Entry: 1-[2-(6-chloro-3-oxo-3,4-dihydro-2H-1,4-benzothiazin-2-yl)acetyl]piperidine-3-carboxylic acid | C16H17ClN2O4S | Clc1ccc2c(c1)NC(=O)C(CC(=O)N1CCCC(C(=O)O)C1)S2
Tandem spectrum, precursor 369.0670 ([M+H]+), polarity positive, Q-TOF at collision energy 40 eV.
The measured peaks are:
84.081 48 C5H10N+
112.076 95 C6H10NO+
130.086 128 C6H12NO2+
169.983 202 C7H5ClNS+
183.999 32 C8H7ClNS+
197.978 999 C8H5ClNOS+
211.995 64 C9H7ClNOS+
221.978 139 C10H5ClNOS+
239.988 81 C10H7ClNO2S+
CCS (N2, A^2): 181.6
